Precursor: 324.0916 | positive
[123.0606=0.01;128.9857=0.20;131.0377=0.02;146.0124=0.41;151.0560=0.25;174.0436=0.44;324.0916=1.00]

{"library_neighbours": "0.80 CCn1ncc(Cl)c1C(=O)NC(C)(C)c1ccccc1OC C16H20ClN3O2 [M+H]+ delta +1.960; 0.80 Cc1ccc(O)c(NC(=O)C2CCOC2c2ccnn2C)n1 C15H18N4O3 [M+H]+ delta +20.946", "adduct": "[M+H]+", "formula": "C15H15ClFN3O2", "name": "4-chloro-1-ethyl-N-(6-fluoro-3,4-dihydro-2H-1-benzopyran-4-yl)-1H-pyrazole-5-carboxamide", "smiles": "CCn1ncc(Cl)c1C(=O)NC1CCOc2ccc(F)cc21", "instrument": "Bruker timsTOF Pro 2", "collision_energy": "20 eV", "ccs": "176.4"}
